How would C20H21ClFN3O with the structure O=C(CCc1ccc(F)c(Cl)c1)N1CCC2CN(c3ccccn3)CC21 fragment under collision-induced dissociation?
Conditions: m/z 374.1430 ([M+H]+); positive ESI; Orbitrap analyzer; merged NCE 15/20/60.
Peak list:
MEDIUM, 5 to 30%: 107.0603, 143.0059, 157.0215, 173.1075, 190.1338, 95.0603
LARGE, over 30%: 374.1426, 96.0807
